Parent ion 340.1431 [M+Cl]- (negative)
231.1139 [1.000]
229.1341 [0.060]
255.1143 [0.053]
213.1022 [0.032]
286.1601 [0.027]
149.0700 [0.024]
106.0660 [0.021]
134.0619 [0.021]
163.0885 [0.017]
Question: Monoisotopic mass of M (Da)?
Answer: 305.1739
Question: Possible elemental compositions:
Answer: C16H23N3O3 (-0.8 ppm), C10H24N7O2P (+2.6 ppm), C14H22F3N3O (+7.2 ppm); 16 CHNOPSFCl formulas within 10 ppm
Question: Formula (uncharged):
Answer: C16H23N3O3
Question: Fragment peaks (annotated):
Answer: 255.1143 C15H15N2O2-; 231.1139 C13H15N2O2-; 229.1341 C14H17N2O-
Question: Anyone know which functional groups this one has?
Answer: amide, alcohol, piperidine
Question: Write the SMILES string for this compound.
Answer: CNC(=O)CC1(O)CCCN(C(=O)c2[nH]ccc2C2CC2)C1
Question: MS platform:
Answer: Bruker timsTOF Pro 2
Question: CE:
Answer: 40 eV
Question: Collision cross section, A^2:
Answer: 254.4
